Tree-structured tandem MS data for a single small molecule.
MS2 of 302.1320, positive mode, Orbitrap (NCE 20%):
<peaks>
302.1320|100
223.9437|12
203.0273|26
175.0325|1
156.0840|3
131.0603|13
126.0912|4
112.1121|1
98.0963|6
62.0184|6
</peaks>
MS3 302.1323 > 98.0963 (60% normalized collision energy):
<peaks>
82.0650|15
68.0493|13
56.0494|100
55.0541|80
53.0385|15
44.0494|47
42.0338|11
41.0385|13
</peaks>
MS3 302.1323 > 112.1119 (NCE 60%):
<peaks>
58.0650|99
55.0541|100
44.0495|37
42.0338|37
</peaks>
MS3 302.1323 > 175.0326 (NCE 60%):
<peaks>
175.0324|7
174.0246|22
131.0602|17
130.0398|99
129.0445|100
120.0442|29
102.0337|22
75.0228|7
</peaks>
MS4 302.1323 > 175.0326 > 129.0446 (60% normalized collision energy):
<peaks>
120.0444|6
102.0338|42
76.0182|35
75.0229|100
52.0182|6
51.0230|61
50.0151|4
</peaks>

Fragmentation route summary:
C16H20N3OS+ -(C10H8N2OS)-> C6H12N+
C16H20N3OS+ -(C9H6N2OS)-> C7H14N+
C16H20N3OS+ -(C7H13NO)-> C9H7N2S+ -(CH2S)-> C8H5N2+
1. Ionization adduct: [M+H]+
2. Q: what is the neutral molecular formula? C16H19N3OS
3. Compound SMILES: O=C(CSc1ncnc2ccccc12)N1CCCCCC1
